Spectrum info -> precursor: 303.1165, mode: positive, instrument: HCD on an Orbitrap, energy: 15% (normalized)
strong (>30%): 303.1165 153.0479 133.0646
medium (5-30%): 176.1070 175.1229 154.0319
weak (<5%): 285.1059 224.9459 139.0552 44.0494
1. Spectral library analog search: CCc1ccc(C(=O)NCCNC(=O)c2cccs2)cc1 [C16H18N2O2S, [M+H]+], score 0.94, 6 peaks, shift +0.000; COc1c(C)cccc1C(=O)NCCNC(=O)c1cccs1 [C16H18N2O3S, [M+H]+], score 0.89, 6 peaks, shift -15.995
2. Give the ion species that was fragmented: [M+H]+
3. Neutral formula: C16H18N2O2S
4. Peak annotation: 175.1229 C11H15N2+, 153.0479 C7H9N2S+, 133.0646 C9H9O+
5. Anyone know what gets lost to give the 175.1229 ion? C5H4O2S
6. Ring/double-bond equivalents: 9
7. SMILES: Cc1ccc(C(=O)NCCNC(=O)c2cccs2)cc1C
8. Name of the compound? N-(2-{[(3,4-dimethylphenyl)carbonyl]amino}ethyl)thiophene-2-carboxamide
